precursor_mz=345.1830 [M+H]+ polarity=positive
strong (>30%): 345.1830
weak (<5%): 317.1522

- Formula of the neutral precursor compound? C17H21FN6O
- Identify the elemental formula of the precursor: C17H22FN6O+
- Fragment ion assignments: 317.1522 C15H18FN6O+
- Canonical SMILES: Cc1nc(N2CCN(c3cc(C4CCC4)ncn3)CC2)[nH]c(=O)c1F
- Instrument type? Orbitrap ID-X
- Which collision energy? NCE 20
